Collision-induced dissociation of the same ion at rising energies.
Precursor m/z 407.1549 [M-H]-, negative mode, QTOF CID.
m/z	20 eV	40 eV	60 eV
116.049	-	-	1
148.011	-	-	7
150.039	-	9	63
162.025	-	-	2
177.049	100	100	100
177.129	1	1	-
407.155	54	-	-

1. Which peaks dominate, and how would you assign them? 177.049 C9H9N2S-, 150.039 C8H8NS-
2. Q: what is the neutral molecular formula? C22H24N4O2S
3. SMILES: CCc1ccc2nc(NC(=O)NCC3CC(=O)N(Cc4ccccc4)C3)sc2c1
4. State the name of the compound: 1-[(1-benzyl-5-oxopyrrolidin-3-yl)methyl]-3-(6-ethyl-1,3-benzothiazol-2-yl)urea
